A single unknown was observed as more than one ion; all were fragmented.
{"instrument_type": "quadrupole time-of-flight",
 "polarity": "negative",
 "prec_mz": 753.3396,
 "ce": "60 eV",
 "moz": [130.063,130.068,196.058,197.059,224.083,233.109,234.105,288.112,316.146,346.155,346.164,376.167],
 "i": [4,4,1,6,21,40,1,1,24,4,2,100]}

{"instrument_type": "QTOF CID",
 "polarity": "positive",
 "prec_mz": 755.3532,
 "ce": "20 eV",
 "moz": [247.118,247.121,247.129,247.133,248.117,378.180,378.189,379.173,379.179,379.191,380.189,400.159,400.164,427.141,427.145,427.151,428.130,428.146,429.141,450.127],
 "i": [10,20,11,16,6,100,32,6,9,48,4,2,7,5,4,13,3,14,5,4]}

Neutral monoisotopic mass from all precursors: 377.1734 from 753.3396 as [2M-H]-, 377.1730 from 755.3532 as [2M+H]+.
{"formula": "C22H23N3O3", "fragments": "from the [2M-H]- precursor, 376.167 C22H22N3O3-; 346.155 C21H20N3O2-; 316.146 C20H18N3O-; 233.109 C16H13N2-; 224.083 C13H10N3O-", "smiles": "n1c(-c2ccccc2)c(CNCC2(C(=O)O)COC2)cn1Cc1ccccc1"}
